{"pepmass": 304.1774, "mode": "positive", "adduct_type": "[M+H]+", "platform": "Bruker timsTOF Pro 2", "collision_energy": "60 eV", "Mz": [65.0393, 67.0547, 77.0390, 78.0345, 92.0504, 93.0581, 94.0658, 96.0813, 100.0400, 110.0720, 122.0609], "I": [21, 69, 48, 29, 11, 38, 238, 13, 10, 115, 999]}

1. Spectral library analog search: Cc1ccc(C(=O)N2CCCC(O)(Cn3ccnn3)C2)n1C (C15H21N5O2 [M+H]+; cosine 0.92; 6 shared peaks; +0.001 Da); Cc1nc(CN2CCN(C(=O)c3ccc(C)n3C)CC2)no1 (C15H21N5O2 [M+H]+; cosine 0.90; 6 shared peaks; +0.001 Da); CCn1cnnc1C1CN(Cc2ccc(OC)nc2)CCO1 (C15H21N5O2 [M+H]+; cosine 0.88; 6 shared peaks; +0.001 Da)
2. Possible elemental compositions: C15H21N5O2 (+2.0 ppm), C9H23F2N5O4 (-5.6 ppm), C14H25NO6 (+6.4 ppm); 14 CHNOPSFCl formulas within 10 ppm
3. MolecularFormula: C15H21N5O2
4. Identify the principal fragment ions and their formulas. 122.0609 C7H8NO+, 110.0720 C5H8N3+, 94.0658 C6H8N+
5. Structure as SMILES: COC1CC(c2nc(C)n[nH]2)N(C(=O)c2ccc(C)n2C)C1
